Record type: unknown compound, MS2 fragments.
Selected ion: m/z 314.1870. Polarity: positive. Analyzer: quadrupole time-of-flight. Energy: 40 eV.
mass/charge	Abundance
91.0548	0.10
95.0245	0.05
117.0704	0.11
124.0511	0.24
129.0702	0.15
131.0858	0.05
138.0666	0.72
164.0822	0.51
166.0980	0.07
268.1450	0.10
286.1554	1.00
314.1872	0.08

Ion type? [M+H]+. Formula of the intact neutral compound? C18H23N3O2. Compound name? [(3R,4R)-1-(6-ethoxypyrimidin-4-yl)-4-phenylpiperidin-3-yl]methanol. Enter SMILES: CCOc1cc(N2CCC(c3ccccc3)C(CO)C2)ncn1.
